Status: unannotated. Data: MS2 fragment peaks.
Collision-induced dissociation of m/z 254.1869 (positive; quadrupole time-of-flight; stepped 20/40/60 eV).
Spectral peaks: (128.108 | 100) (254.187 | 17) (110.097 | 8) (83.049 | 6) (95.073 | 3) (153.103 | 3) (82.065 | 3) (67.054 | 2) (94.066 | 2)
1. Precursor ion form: [M+H]+
2. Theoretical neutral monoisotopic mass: 253.1790
3. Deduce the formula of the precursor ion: C13H24N3O2+
4. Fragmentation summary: 128.108 C7H14NO+; 110.097 C7H12N+; 83.049 C5H7O+
5. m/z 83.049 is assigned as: C5H7O+
6. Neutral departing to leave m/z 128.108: C6H10N2O
7. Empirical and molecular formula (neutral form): C13H23N3O2
8. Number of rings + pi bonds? 4
9. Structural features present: alcohol, tertiary amine, piperidine
10. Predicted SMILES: CC(C)(C)c1nc(CN2CCC(CO)CC2)no1
11. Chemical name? {1-[(5-tert-butyl-1,2,4-oxadiazol-3-yl)methyl]piperidin-4-yl}methanol
